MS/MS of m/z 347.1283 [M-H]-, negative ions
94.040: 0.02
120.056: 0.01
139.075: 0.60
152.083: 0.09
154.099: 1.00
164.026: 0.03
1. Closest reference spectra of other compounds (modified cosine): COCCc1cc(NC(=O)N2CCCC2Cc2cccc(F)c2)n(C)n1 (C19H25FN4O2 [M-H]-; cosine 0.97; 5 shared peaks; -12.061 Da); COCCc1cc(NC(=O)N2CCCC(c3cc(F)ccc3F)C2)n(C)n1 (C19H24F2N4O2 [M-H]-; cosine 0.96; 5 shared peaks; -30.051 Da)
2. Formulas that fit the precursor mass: C17H21ClN4O2 (+0.8 ppm), C9H25ClN6O4S (+2.7 ppm), C11H21F4N4O2P (+5.0 ppm), C23H16N4 (-5.5 ppm); 82 CHNOPSFCl formulas within 10 ppm
3. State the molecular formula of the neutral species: C17H21ClN4O2
4. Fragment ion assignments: 154.099 C7H12N3O-; 152.083 C7H10N3O-
5. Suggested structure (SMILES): COCCc1cc(NC(=O)N2CCc3cc(Cl)ccc3C2)n(C)n1
6. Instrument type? Bruker timsTOF Pro 2
7. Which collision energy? 40 eV
8. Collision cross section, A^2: 204.6
